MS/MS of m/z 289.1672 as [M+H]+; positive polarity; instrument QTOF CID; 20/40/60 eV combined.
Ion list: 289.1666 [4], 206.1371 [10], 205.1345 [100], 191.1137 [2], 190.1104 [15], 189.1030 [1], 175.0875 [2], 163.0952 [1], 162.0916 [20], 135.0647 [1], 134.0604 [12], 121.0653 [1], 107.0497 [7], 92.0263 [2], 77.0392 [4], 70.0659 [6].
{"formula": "C15H20N4O2", "smiles": "COc1cccc(N2CCN(Cc3nnc(C)o3)CC2)c1"}
